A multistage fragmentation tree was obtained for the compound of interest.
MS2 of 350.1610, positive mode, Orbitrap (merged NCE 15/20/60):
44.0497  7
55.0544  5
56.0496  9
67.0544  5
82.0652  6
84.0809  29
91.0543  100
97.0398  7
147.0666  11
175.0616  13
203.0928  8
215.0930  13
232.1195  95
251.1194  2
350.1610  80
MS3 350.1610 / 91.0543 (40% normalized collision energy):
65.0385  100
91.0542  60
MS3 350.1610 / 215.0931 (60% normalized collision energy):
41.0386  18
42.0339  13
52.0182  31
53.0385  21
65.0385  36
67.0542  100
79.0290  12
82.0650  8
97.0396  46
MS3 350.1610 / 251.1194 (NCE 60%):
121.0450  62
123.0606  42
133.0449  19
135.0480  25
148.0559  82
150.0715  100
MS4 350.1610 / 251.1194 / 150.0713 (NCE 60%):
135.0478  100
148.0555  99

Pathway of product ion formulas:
C19H20N5O2+, minus C12H13N5O2 gives C7H7+
C19H20N5O2+, minus C8H9NO gives C11H11N4O+
1. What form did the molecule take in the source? [M+H]+
2. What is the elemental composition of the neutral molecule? C19H19N5O2
3. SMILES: O=C(Cc1ccccc1)N1CCCC(c2nc(-c3cnccn3)no2)C1
